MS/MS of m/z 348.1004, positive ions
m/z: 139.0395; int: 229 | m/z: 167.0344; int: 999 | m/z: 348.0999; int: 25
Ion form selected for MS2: [M+H]+. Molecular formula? C18H18ClNO4. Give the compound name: 3-[2-(6-chloro-3,3-dimethyl-2,3-dihydro-1H-indol-1-yl)-2-oxoethoxy]-2-methyl-4H-pyran-4-one. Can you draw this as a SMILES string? Cc1occc(=O)c1OCC(=O)N1CC(C)(C)c2ccc(Cl)cc21. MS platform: Bruker timsTOF Pro 2. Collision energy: 20 eV. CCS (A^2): 182.3.
